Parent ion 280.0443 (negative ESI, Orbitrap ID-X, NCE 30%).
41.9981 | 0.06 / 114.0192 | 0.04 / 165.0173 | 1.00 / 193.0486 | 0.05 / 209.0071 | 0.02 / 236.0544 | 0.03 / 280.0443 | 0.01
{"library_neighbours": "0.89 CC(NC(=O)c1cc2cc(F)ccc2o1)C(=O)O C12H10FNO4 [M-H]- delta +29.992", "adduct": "[M-H]-", "candidate_formulas": "C10H17Cl2N3S (-1.6 ppm), C13H12FNO3S (-2.2 ppm), C6H15ClF2N3O3P (+2.9 ppm), C11H6F3N5O (-3.1 ppm); 19 CHNOPSFCl formulas within 5 ppm", "formula": "C13H12FNO3S", "precursor_ion": "C13H11FNO3S-", "neutral_losses": "CO2 (carbon dioxide) to 236.0544", "diagnostic_ions": "41.9981 = cyanate", "groups": "carboxylic acid, amide, benzene ring, thiophene, aryl fluoride", "smiles": "Cc1c(C(=O)NC(C)C(=O)O)sc2ccc(F)cc12"}
